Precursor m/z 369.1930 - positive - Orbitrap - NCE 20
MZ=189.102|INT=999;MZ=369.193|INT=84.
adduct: [M+H]+
candidate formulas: C15H27F3N4OS (-0.1 ppm), C20H24N4O3 (+2.4 ppm), C18H21FN8 (-4.3 ppm), C12H29ClN8OS (-4.4 ppm), C16H28F3N2O2P (+4.5 ppm); 31 CHNOPSFCl formulas within 5 ppm
formula: C20H24N4O3
fragments: 189.102 C11H13N2O+
rdbe: 11
